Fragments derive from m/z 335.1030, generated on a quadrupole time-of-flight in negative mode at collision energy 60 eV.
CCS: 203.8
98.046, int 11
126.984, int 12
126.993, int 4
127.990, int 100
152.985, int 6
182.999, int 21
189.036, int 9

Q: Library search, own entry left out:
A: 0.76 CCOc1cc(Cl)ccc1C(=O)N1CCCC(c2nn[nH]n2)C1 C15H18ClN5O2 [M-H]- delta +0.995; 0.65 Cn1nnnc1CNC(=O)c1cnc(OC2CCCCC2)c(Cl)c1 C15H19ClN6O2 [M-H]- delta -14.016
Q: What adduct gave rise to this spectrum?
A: [M-H]-
Q: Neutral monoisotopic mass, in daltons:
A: 336.1102
Q: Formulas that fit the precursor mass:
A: C14H17ClN6O2 (+0.4 ppm), C22H15F3 (-6.9 ppm), C20H14F2N2O (+8.5 ppm); 81 CHNOPSFCl formulas within 10 ppm
Q: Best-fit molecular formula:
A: C14H17ClN6O2
Q: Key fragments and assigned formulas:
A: 152.985 C6H2ClN2O-; 127.990 C5H3ClNO-; 98.046 C2H4N5-
Q: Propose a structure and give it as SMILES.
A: O=C(NCc1nnn[nH]1)c1cnc(OC2CCCCC2)c(Cl)c1
Q: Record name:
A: 5-chloro-6-(cyclohexyloxy)-N-[(1H-1,2,3,4-tetrazol-5-yl)methyl]pyridine-3-carboxamide
